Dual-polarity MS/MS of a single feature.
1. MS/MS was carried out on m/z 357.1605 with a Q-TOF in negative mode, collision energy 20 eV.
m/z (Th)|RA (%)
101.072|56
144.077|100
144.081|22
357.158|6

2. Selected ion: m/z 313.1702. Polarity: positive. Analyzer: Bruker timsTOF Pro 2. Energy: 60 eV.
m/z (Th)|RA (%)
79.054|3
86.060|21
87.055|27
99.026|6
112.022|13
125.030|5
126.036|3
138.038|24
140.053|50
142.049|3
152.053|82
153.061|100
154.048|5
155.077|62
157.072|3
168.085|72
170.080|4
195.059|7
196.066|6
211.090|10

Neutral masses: 312.1623 from 357.1605 as [M+HCOO]-, 312.1629 from 313.1702 as [M+H]+.
{"formula": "C14H24N4O2S", "fragments": "from the [M+H]+ precursor, 168.085 C9H14NS+, 155.077 C8H13NS+, 153.061 C8H11NS+, 152.053 C8H10NS+, 140.053 C7H10NS+", "smiles": "s1cc(C(C)(C)C)nc1CCNC(=O)NCCNC(C)=O", "name": "N-[2-({[2-(4-tert-butyl-1,3-thiazol-2-yl)ethyl]carbamoyl}amino)ethyl]acetamide"}
